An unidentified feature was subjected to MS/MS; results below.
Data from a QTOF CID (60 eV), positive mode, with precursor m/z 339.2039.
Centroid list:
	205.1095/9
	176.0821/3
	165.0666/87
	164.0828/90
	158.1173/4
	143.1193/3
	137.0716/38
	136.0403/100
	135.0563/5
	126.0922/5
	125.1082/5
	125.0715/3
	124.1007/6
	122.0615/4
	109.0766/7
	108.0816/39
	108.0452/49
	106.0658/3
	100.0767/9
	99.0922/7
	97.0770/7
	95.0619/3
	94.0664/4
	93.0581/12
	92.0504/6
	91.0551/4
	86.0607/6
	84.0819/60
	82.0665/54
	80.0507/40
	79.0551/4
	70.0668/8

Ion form [M+H]+; neutral M computed as 339.2039 - 1.0073 = 338.1966.
27 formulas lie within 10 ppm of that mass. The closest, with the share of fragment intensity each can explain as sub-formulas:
C16H26N4O4 +3.6 ppm, 91%
C14H23FN8O -3.7 ppm, 76%
C16H27ClN6 -5.8 ppm, 72%
C21H26N2O2 -8.3 ppm, 75%
m/z 136.0403: C7H6NO2+ (C16H26N4O4); unassigned (C14H23FN8O).
Fragment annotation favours C16H26N4O4, with a +3.6 ppm error and RDBE of 6.
Fragments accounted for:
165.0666 C8H9N2O2+, loss of C8H18N2O2
164.0828 C8H10N3O+, loss of C8H17NO3
136.0403 C7H6NO2+, loss of C9H21N3O2
108.0452 C6H6NO+, loss of C10H21N3O3
84.0819 C5H10N+, loss of C11H17N3O4
82.0665 C5H8N+, loss of C11H19N3O4
80.0507 C5H6N+, loss of C11H21N3O4
Q: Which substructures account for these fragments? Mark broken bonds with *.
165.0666 *C(=O)c1c(C)c(C)nn(C)c1=O
84.0819 *CN1CCC(*)C1
82.0665 *CN1CCC(*)C1
80.0507 *CN1CCC(*)C1
Conclusion: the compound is COCC(O)CN1CCC(NC(=O)c2c(C)c(C)nn(C)c2=O)C1, formula C16H26N4O4.
